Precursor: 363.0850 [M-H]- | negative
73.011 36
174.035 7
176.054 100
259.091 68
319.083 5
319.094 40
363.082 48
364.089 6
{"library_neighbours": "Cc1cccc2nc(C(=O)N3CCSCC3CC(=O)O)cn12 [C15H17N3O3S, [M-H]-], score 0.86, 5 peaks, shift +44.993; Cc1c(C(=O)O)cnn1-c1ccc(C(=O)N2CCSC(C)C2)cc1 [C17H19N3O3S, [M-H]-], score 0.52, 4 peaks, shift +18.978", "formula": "C17H20N2O3S2", "neutral_losses": "CO2 (carbon dioxide) to 319.094", "name": "2-(4-{3,4,6-trimethylthieno[2,3-b]pyridine-2-carbonyl}thiomorpholin-3-yl)acetic acid", "smiles": "Cc1cc(C)c2c(C)c(C(=O)N3CCSCC3CC(=O)O)sc2n1", "instrument": "Bruker timsTOF Pro 2", "collision_energy": "20/40/60 eV combined", "ccs": "193.2"}
